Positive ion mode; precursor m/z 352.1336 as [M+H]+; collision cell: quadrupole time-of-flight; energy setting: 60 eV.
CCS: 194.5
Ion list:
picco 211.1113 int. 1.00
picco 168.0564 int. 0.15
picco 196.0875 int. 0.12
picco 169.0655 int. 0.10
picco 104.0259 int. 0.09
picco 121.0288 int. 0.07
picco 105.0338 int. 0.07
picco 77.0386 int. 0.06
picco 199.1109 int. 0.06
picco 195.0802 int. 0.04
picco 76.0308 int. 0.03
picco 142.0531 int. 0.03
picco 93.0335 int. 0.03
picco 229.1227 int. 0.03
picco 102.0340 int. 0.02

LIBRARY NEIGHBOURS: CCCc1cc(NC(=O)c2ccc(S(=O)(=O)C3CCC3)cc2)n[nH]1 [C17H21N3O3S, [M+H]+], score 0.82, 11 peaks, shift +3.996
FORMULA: C16H21N3O4S
FRAGMENTS: 196.0875 C12H10N3+; 168.0564 C10H6N3+; 105.0338 C7H5O+
RDBE: 8
SMILES: O=C(Nc1cc(C(C)C)n[nH]1)c1ccc(S(=O)(=O)CCOC)cc1
